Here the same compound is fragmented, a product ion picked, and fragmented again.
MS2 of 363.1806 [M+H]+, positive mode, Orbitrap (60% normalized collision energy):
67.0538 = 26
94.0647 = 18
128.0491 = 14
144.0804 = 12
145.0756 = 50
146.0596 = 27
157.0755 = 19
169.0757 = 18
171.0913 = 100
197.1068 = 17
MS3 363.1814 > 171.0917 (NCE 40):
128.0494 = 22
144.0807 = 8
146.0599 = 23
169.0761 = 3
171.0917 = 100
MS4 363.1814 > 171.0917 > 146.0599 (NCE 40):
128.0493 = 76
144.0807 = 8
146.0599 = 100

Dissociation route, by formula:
C21H23N4O2+ -(C10H12N2O2)-> C11H11N2+
Formula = C21H22N4O2
Smiles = O=C(c1onc2c1CCCC2)N1CCN(c2ccc3ccccc3n2)CC1
